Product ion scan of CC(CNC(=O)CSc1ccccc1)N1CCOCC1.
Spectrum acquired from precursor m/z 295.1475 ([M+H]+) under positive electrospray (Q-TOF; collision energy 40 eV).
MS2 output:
123.027|100
208.080|18
99.068|16
128.108|9
84.044|2
